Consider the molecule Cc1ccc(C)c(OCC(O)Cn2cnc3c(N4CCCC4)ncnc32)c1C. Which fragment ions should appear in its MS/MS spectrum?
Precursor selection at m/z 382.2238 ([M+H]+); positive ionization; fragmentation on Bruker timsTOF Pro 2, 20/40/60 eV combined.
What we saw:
- s (above 30% of base peak): 382.224 [C21H28N5O2+]	203.117	202.109 [C10H12N5+]	230.140 [C12H16N5+]
- m (5-30%): 134.059	160.062 [C7H6N5+]	190.109 [C9H12N5+]
- w (below 5%): 246.135 [C12H16N5O+]	175.086	174.078 [C8H8N5+]	148.075	161.083 [C8H9N4+]
CCS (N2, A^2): 199.0
